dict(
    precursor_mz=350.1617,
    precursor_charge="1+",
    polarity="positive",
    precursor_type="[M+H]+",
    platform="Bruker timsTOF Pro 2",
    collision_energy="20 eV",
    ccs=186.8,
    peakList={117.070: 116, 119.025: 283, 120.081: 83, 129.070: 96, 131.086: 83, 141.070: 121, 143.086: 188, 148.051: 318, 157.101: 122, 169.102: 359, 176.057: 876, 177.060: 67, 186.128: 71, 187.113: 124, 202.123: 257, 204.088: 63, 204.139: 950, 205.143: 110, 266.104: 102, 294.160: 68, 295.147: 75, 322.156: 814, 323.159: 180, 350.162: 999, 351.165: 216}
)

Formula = C19H19N5O2
Name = 3-phenyl-1-{1H-[1,2,3]triazolo[4,5-b]pyridine-5-carbonyl}-octahydropyrano[4,3-b]pyrrole
Smiles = O=C(c1ccc2[nH]nnc2n1)N1CC(c2ccccc2)C2COCCC21
